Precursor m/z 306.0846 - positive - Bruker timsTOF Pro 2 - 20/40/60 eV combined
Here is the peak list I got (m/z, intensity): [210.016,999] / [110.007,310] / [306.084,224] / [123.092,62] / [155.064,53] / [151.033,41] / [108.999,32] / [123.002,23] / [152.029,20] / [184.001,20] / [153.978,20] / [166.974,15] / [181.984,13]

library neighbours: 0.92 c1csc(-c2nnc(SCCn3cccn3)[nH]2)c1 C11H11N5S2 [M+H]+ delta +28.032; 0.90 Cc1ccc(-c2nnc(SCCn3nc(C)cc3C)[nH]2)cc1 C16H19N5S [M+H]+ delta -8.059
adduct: [M+H]+
formula: C13H15N5S2
fragments: 210.016 C8H8N3S2+, 155.064 C7H11N2S+, 123.092 C7H11N2+
rdbe: 9
smiles: Cc1cc(C)n(CCSc2nnc(-c3cccs3)[nH]2)n1
